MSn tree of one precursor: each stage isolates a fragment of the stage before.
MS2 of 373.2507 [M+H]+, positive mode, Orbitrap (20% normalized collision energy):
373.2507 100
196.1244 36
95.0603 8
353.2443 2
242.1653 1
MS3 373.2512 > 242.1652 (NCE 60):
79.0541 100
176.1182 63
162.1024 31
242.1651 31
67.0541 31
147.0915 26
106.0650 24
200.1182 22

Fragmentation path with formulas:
C20H30FN6+ -(C5H10FN3)-> C15H20N3+
Q: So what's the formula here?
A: C20H29FN6
Q: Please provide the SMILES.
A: N(C)(CC1CC(F)CN1Cc1nccn1C)c1nc(C)nc2c1CCCC2
